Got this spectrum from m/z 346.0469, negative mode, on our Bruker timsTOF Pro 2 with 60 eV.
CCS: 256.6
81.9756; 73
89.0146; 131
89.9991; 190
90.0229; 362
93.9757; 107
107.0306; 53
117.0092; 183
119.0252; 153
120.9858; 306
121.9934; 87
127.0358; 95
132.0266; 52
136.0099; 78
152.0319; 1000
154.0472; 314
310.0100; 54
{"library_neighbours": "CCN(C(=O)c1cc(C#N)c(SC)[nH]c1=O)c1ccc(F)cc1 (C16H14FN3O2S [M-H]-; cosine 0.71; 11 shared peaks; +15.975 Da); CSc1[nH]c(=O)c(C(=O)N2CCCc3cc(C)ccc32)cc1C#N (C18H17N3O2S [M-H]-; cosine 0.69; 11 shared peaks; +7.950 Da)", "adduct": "[M-H]-", "candidate_formulas": "C16H11F2N3O2S (+0.5 ppm), C9H15ClFN3O8 (+2.9 ppm), C7H14F5N3O5S (-9.4 ppm); 110 CHNOPSFCl formulas within 10 ppm", "formula": "C16H11F2N3O2S", "smiles": "CSc1[nH]c(=O)c(C(=O)N2CCc3c(F)cc(F)cc32)cc1C#N"}
